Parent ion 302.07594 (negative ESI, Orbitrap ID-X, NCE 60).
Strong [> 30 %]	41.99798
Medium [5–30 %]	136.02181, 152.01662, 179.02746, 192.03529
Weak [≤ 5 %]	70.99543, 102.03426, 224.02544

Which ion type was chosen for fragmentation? [M-H]-. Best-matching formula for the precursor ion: C15H13FN3OS-. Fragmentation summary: 192.03529 C9H8N2OS-, 179.02746 C8H7N2OS-, 41.99798 CNO-. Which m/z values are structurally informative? 41.99798 = cyanate. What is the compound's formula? C15H14FN3OS. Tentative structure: Cc1sc2nc(CNc3ccc(F)cc3)[nH]c(=O)c2c1C.
